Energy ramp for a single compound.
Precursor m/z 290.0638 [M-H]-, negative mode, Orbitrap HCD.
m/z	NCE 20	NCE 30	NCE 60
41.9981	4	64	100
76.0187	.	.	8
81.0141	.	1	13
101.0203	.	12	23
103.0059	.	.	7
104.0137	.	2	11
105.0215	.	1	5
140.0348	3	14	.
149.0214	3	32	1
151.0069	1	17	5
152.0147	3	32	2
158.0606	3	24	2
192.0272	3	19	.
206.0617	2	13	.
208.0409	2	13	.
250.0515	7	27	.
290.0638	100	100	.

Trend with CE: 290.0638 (C12H11F3NO4-) dominant early, 41.9981 (CNO-) dominant late.
Annotate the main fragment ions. 250.0515 C12H9FNO4-, 206.0617 C11H9FNO2-, 158.0606 C10H8NO-, 140.0348 C6H6NO3-, 104.0137 C6H2NO-, 101.0203 C5H3F2-, 41.9981 CNO-
Which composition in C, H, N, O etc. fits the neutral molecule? C12H12F3NO4
Which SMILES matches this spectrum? Cc1occ(C(F)(F)F)c1C(=O)NCC1(C(=O)O)CC1
